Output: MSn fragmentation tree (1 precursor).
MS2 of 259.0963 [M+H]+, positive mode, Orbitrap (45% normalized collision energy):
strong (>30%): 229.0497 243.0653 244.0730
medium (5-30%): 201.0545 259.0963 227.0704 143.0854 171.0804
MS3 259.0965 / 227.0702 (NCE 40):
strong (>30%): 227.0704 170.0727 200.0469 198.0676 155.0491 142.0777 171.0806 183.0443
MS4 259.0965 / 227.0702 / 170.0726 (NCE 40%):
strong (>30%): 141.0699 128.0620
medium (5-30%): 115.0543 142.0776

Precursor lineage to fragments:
C15H15O4+, minus CH4O gives C14H11O3+, minus C2HO2 gives C12H10O+
{"formula": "C15H14O4", "class": "Phenylpropanoids and polyketides > Coumarins and derivatives > Pyranocoumarins", "smiles": "COc1c2c(cc3ccc(=O)oc13)C=CC(C)(C)O2", "name": "Luvangetin"}
